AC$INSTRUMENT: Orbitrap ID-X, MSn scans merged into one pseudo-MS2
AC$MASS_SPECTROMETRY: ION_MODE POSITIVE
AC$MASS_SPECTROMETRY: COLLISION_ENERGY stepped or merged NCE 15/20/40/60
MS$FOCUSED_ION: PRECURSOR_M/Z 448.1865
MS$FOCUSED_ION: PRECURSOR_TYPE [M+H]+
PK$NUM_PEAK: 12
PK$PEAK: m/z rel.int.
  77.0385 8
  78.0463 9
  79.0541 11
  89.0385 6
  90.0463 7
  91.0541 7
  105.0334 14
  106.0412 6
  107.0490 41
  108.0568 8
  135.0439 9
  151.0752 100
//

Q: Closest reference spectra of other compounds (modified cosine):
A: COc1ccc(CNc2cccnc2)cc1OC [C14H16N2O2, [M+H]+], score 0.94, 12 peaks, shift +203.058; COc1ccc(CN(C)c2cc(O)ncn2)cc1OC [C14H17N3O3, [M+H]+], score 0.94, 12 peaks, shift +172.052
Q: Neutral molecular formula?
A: C25H25N3O5
Q: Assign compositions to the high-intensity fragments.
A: 151.0752 C9H11O2+, 135.0439 C8H7O2+, 108.0568 C7H8O+, 107.0490 C7H7O+, 105.0334 C7H5O+, 79.0541 C6H7+, 78.0463 C6H6+, 77.0385 C6H5+
Q: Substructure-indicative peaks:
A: 107.0490 = hydroxybenzyl, 105.0334 = benzoyl, 91.0541 = benzyl/tropylium, 77.0385 = phenyl
Q: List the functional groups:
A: lactam; methoxy; urea; benzene ring
Q: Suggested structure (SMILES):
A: CCN1C(=O)c2cc(NC(=O)NCc3ccc(OC)c(OC)c3)ccc2Oc2ccccc21
